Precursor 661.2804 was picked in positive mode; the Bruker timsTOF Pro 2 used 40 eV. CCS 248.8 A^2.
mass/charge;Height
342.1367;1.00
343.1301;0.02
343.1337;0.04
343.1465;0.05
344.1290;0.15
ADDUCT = [2M+Na]+
FORMULA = C14H25NO5S
RDBE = 3
